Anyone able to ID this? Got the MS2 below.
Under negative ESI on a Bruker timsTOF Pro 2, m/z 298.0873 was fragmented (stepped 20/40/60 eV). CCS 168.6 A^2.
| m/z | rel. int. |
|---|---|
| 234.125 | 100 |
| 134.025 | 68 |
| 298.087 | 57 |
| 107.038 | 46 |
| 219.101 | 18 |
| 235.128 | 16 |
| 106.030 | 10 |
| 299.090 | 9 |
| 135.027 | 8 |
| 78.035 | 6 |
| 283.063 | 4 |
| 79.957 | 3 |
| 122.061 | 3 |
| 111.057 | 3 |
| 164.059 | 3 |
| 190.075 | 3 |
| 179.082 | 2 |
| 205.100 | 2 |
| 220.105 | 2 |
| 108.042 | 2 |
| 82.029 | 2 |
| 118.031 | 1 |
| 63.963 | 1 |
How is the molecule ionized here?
[M-H]-
What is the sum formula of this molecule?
C12H17N3O4S
Tentative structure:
COc1ccc(NC(=O)CN2CCCNS2(=O)=O)cc1
